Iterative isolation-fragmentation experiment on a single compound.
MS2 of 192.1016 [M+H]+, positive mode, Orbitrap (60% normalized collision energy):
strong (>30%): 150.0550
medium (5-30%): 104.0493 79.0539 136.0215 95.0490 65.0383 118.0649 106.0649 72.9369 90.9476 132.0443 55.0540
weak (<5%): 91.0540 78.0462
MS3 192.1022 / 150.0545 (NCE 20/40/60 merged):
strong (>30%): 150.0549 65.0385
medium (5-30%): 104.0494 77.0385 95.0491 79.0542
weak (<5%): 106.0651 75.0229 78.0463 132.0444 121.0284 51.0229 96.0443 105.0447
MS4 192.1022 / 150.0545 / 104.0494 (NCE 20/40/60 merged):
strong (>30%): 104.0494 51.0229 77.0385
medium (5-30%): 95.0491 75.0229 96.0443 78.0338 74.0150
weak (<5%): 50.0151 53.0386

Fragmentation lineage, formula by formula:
C11H14NO2+, minus C3H6 gives C8H8NO2+, minus CH2O2 gives C7H6N+
- Which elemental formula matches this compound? C11H13NO2
- Please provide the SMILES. C1CCN(c2cccc(C(=O)O)c2)C1
